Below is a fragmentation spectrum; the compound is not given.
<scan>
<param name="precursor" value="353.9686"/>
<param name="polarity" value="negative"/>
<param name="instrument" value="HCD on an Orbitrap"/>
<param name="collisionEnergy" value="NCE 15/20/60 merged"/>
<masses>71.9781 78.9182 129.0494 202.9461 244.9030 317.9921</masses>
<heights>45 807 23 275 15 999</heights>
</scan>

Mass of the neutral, [M+Cl]- basis: 353.9686 - 34.9694 = 318.9992 Da
Elemental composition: C10H14BrN3O2S, +0.6 ppm, RDBE 5.
Diagnostic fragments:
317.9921 C10H13BrN3O2S-, loss of hydrogen chloride (ClH)
202.9461 C5H4BrN2O2-, loss of C5H10ClNS
78.9182 Br-, loss of C10H14ClN3O2S; bromide
71.9781 CN2S-, loss of C9H14BrClNO2
Identified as 2-(5-bromo-2-furoyl)-N-isobutylhydrazinecarbothioamide (C10H14BrN3O2S); SMILES: CC(C)CNC(=S)NNC(=O)c1ccc(Br)o1
